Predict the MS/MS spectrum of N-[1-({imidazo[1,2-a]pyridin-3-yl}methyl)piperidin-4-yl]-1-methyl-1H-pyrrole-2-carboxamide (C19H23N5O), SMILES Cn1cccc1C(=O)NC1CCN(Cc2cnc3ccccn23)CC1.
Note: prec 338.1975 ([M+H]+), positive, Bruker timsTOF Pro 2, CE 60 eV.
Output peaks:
* 131.061  100
* 108.045  42
* 119.061  25
* 78.034  17
* 80.050  6
* 105.046  3
CCS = 192.5
